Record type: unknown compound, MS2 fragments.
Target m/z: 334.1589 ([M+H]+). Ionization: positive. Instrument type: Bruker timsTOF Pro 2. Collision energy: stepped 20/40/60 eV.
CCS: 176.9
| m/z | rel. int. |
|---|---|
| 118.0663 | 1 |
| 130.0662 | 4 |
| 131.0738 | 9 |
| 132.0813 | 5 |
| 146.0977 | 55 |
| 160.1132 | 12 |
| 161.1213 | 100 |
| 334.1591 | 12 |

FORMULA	C17H23N3O2S
SMILES	CCc1cccc2c1N(S(=O)(=O)c1cn(C(C)C)cn1)CCC2
